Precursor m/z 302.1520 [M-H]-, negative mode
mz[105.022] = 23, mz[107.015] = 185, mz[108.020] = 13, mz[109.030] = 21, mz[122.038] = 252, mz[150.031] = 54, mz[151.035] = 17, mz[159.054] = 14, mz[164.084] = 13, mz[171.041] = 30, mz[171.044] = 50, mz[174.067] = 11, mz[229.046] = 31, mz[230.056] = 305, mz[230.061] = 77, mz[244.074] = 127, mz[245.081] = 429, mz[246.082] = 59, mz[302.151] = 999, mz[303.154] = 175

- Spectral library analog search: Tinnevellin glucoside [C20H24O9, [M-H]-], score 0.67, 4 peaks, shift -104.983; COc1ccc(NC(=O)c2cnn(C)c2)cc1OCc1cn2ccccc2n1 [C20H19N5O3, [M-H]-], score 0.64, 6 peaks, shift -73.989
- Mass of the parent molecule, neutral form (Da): 303.1583
- Give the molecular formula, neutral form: C16H21N3O3
- Which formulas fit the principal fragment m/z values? 245.081 C12H11N3O3-; 244.074 C12H10N3O3-; 230.056 C11H8N3O3-; 171.044 C11H7O2-; 122.038 C5H4N3O-
- Functional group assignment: amide; methoxy; benzene ring; pyrazole
- Putative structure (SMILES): COc1cc(C(=O)Nc2cnn(C)c2)ccc1OCC(C)C
- Which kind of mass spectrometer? Bruker timsTOF Pro 2
- Energy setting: 20/40/60 eV combined
- Collision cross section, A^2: 184.8
